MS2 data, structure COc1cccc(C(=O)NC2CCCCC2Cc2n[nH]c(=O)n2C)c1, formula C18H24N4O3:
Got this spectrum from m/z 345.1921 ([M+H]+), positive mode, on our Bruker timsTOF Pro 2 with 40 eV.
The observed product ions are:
S 30-100% at m/z 107.0496 135.0449 194.1295.
M 5-30% at m/z 77.0390 81.0703 112.0511.
W 0-5% at m/z 92.0261 109.0657 114.0671 152.0716.
